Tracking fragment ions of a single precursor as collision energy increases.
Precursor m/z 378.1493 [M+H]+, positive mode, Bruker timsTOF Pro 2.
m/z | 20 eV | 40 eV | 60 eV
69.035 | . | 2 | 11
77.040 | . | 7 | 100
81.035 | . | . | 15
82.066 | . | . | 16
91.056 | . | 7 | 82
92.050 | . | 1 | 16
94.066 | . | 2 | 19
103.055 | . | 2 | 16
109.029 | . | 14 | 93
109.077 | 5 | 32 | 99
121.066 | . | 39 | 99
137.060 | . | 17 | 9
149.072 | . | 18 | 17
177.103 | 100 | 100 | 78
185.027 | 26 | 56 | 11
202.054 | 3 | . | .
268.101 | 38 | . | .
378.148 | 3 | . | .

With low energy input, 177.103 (C10H13N2O+) is the prominent product ion; with high energy input, 77.040 (C6H5+) is.
FRAGMENTS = 268.101 C13H18NO3S+, 185.027 C8H9O3S+, 177.103 C10H13N2O+, 149.072 C8H9N2O+, 121.066 C8H9O+, 109.077 C6H9N2+, 103.055 C8H7+, 91.056 C7H7+
FORMULA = C18H23N3O4S
NAME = N-[1-(5-cyclopropyl-1,2,4-oxadiazol-3-yl)cyclopentyl]-4-ethoxybenzene-1-sulfonamide
SMILES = CCOc1ccc(S(=O)(=O)NC2(c3noc(C4CC4)n3)CCCC2)cc1
